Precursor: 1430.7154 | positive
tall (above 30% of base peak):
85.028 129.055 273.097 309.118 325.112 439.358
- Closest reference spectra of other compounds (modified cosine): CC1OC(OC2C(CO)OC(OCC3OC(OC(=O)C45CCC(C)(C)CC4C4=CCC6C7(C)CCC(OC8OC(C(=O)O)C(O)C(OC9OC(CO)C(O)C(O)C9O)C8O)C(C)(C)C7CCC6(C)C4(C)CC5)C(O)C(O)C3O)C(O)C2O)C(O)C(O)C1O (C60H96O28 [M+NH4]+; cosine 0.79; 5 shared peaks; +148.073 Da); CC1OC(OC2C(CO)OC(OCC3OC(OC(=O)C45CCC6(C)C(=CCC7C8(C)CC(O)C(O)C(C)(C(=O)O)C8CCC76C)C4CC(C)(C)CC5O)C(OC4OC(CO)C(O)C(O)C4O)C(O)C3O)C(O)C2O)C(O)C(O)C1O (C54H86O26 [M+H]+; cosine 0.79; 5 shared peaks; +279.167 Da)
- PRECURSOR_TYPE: [M+NH4]+
- Formula: C66H108O32
- Proposed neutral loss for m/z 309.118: C54H91NO23
- What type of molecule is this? Lipids and lipid-like molecules > Prenol lipids > Terpene glycosides
- What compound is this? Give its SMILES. CC1OC(OC2C(CO)OC(OCC3OC(OC(=O)C45CCC(C)(C)CC4C4=CCC6C7(C)CCC(OC8OC(CO)C(O)C(OC9OC(CO)C(O)C(O)C9O)C8O)C(C)(C)C7CCC6(C)C4(C)CC5)C(O)C(O)C3O)C(O)C2O)C(O)C(O)C1OC1OC(CO)C(O)C(O)C1O
- Instrument: Orbitrap ID-X
- CE: NCE 20
